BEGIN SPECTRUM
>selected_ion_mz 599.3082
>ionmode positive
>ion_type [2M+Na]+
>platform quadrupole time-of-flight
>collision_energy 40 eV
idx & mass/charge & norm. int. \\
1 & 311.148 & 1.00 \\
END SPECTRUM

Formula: C15H20N4O2
Precursor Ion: C30H40N8NaO4+
Fragments: 311.148 C15H20N4NaO2+
